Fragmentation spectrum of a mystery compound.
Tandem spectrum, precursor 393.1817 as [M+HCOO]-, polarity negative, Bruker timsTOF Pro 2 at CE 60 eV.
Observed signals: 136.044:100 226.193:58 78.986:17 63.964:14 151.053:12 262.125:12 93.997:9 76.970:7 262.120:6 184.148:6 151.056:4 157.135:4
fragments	226.193 C12H24N3O-, 151.053 C4H11N2O2S-, 136.044 C4H10NO2S-, 78.986 CH3O2S-, 63.964 O2S-
formula	C14H28N4O4S
rdbe	3
groups	amide, sulfonamide, urea, piperidine
smiles	C1CC(C(=O)NCCCN(C(C)C)S(C)(=O)=O)CN(C(N)=O)C1
